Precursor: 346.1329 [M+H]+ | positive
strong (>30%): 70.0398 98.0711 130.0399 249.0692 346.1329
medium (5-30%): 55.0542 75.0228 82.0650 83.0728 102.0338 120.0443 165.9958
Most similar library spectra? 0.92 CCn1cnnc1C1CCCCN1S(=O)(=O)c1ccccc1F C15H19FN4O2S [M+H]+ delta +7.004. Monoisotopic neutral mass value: 345.1259. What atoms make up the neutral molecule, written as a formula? C16H19N5O2S. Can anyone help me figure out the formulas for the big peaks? 249.0692 C12H13N2O2S+, 130.0399 C7H4N3+, 98.0711 C4H8N3+, 83.0728 C5H9N+, 70.0398 C2H4N3+. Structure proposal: CCn1cnnc1C1CCCCN1S(=O)(=O)c1cccc(C#N)c1. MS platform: Orbitrap ID-X, MSn scans merged into one pseudo-MS2. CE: stepped or merged NCE 20/30/40/60.
